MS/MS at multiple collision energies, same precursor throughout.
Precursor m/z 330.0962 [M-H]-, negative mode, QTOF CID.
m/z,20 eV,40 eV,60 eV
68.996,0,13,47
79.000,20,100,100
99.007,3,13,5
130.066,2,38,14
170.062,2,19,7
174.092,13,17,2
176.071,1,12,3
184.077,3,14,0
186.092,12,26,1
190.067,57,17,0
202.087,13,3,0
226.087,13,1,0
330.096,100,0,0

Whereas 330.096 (C15H15F3NO4-) is the most intense fragment under gentle conditions, 79.000 (C2HF2O-) prevails under harsh ones.
FRAGMENTS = 226.087 C14H12NO2-, 202.087 C12H12NO2-, 186.092 C12H12NO-, 184.077 C12H10NO-, 176.071 C10H10NO2-, 174.092 C11H12NO-, 170.062 C11H8NO-, 130.066 C9H8N-
FORMULA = C15H16F3NO4
SMILES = CC(OCC(F)(F)F)C(=O)N1Cc2ccccc2CC1C(=O)O
